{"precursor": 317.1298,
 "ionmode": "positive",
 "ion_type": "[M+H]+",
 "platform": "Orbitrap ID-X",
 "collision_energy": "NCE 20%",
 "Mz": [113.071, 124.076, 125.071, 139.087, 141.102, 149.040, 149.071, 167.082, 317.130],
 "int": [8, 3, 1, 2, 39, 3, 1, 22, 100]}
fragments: 167.082 C8H11N2O2+; 141.102 C7H13N2O+; 113.071 C5H9N2O+
formula: C17H17FN2O3
smiles: O=C1CC2(CCN(C(=O)Cc3coc4cc(F)ccc34)C2)CN1
